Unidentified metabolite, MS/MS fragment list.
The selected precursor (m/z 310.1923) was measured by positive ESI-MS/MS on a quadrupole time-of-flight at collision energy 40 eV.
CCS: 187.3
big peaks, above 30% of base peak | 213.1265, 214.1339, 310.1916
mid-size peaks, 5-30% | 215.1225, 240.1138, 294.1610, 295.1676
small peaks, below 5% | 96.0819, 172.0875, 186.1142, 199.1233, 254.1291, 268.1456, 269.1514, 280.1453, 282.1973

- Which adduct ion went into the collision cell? [M+H]+
- Enter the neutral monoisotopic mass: 309.1841
- Proposed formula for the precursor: C19H24N3O+
- Which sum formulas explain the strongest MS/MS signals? 294.1610 C18H20N3O+; 240.1138 C14H14N3O+; 214.1339 C13H16N3+
- Annotate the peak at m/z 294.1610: C18H20N3O+
- The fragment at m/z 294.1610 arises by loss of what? CH4
- What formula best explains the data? C19H23N3O
- Number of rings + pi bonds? 10
- What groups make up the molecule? amide, benzene ring, imidazole
- SMILES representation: c1nc(-c2ccc(NC(=O)C3CC3(C)C)cc2)n2c1CCCC2
